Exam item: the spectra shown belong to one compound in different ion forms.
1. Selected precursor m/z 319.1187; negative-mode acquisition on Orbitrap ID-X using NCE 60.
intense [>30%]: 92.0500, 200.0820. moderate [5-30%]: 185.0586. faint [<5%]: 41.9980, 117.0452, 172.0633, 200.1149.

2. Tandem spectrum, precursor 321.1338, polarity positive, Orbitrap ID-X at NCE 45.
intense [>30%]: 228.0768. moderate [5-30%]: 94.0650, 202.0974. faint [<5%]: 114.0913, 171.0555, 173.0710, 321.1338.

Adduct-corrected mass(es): 320.1260 from 319.1187 as [M-H]-; 320.1265 from 321.1338 as [M+H]+.
Question: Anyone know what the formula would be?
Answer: C18H16N4O2
Question: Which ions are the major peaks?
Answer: from the [M+H]+ precursor, 228.0768 C12H10N3O2+, 202.0974 C11H12N3O+, 94.0650 C6H8N+
Question: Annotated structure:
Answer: Cn1nc(-c2cccc(NC(=O)Nc3ccccc3)c2)ccc1=O
